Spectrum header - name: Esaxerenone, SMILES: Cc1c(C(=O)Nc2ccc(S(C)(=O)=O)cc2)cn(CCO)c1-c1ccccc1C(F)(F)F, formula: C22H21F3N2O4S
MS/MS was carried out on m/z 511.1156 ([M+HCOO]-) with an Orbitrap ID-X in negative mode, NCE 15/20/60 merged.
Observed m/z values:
<mz_values>68.9953 122.0243 155.0042 170.0276 224.0685 286.1101 365.0951 465.1080</mz_values>
<intensity_values>18 4 4 22 6 8 14 100</intensity_values>
<label>"CF3-" "" "C6H5NO2S-" "C7H8NO2S-" "C12H9F3N-" "" "" "C22H20F3N2O4S-"</label>
